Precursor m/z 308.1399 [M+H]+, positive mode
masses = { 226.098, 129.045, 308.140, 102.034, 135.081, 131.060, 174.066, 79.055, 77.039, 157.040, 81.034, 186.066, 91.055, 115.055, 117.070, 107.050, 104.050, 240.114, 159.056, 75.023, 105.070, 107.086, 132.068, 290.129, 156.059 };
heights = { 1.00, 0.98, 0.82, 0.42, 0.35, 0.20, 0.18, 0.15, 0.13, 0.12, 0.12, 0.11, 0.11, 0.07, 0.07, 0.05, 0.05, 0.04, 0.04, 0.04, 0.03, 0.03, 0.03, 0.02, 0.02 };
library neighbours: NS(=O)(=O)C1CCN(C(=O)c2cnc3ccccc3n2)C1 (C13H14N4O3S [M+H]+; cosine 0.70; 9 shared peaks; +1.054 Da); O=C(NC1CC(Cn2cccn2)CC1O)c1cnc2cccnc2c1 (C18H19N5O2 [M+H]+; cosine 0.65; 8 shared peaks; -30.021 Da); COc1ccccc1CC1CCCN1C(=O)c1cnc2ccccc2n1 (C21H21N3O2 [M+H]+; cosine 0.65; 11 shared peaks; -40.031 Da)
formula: C18H17N3O2
precursor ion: C18H18N3O2+
fragments: 226.098 C13H12N3O+; 129.045 C8H5N2+; 102.034 C7H4N+
diagnostic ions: 77.039 = phenyl
rdbe: 12
smiles: O=C(c1nncc2ccccc12)N1CCCCC1c1ccco1
instrument: Bruker timsTOF Pro 2
collision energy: stepped 20/40/60 eV
ccs: 168.2
